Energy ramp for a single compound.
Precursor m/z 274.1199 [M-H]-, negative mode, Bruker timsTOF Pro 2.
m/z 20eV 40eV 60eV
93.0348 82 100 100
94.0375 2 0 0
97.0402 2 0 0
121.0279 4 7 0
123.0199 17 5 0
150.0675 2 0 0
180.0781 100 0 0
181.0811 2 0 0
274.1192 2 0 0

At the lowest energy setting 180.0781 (C8H10N3O2-) is the base peak; at the highest, 93.0348 (C6H5O-) is.
Formula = C14H17N3O3
Smiles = Cc1n[nH]c(C(=O)NC(C)COc2ccccc2)c1O
